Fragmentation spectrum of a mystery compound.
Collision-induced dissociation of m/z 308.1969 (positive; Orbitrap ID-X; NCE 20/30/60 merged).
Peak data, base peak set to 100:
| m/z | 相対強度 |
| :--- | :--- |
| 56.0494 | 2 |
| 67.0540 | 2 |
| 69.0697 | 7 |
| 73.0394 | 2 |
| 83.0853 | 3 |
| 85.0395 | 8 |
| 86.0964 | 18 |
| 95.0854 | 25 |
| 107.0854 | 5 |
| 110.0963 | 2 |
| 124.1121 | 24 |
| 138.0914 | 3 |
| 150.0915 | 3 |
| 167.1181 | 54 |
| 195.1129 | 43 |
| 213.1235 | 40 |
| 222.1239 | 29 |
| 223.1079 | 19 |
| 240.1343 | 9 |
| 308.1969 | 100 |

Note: [M+H]+ assumed; M = 308.1969 - 1.0073 = 307.1896 Da.
6 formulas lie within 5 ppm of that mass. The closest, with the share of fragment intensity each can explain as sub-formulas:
C16H25N3O3 +0.1 ppm, 100%
C14H27F2N3S +0.8 ppm, 52%
C9H25N9OS -2.1 ppm, 52%
C11H26ClN7O +2.9 ppm, 41%
C10H26N7O2P +3.5 ppm, 62%
Fragment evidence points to C16H25N3O3; deviation +0.1 ppm, 6 rings plus double bonds.
Key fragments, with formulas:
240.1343 C11H18N3O3+, loss of C5H8
223.1079 C11H15N2O3+, loss of C5H11N
222.1239 C11H16N3O2+, loss of C5H10O
195.1129 C10H15N2O2+, loss of C6H11NO
167.1181 C9H15N2O+, loss of C7H11NO2
124.1121 C8H14N+, loss of C8H12N2O3
95.0854 C7H11+, loss of C9H15N3O3
86.0964 C5H12N+, loss of C11H14N2O3; leucine/isoleucine immonium
85.0395 C3H5N2O+, loss of C13H21NO2
Explained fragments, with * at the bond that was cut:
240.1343 *NC(=O)CN1C(=O)NC2(CCCCC2C)C1=O
223.1079 *C(=O)CN1C(=O)NC2(CCCCC2C)C1=O
195.1129 *CN1C(=O)NC2(CCCCC2C)C1=O
95.0854 *C1(*)CCCCC1C
Assigned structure CC1CCCCC12NC(=O)N(CC(=O)NC1CCCC1)C2=O; molecular formula C16H25N3O3.
